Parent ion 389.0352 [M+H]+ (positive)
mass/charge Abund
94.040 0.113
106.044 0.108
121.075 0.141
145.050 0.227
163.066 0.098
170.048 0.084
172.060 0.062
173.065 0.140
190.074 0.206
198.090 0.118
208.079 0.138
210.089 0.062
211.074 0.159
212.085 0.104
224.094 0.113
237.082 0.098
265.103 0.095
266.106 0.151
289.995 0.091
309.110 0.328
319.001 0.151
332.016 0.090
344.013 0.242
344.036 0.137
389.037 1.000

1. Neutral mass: 388.0283
2. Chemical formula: C15H13BrN6O2
3. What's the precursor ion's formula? C15H14BrN6O2+
4. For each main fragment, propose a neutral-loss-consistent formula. 344.036 C14H13BrN6+; 344.013 C14H11BrN5O+; 309.110 C15H13N6O2+; 266.106 C14H12N5O+; 224.094 C12H10N5+; 190.074 C8H8N5O+; 145.050 C7H5N4+; 94.040 C4H4N3+
5. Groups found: amide, benzene ring, pyrazole, pyrimidine, aryl bromide
6. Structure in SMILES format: NC(=O)Cn1cc(Nc2cc(Oc3ccccc3Br)ncn2)cn1
7. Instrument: Bruker timsTOF Pro 2
8. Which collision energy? 40 eV
9. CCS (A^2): 188.8
